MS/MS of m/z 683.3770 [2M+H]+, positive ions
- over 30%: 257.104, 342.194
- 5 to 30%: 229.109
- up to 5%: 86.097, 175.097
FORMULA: C18H23N5O2
PRECURSOR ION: C36H47N10O4+
NAME: N-[5-(4-methylphenyl)-4H-1,2,4-triazol-3-yl]-1-(2-methylpropyl)-5-oxopyrrolidine-3-carboxamide
SMILES: Cc1ccc(-c2nnc(NC(=O)C3CC(=O)N(CC(C)C)C3)[nH]2)cc1
INSTRUMENT: Bruker timsTOF Pro 2
COLLISION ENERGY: stepped 20/40/60 eV
CCS: 270.3
